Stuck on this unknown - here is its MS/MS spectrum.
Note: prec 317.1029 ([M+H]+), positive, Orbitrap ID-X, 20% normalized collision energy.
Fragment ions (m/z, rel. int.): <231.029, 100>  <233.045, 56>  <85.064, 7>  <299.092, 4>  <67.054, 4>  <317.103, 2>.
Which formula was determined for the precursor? C17H17O6+. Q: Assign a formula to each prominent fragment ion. 299.092 C17H15O5+; 233.045 C12H9O5+; 231.029 C12H7O5+; 85.064 C5H9O+; 67.054 C5H7+. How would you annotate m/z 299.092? C17H15O5+. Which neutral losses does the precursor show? H2O (water) to 299.092. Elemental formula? C17H16O6. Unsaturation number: 10. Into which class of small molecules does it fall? Coumarins and derivatives / Furanocoumarins. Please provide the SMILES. C=C(C)C(O)COc1c2ccoc2c(OC)c2oc(=O)ccc12. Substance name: Apaensin.
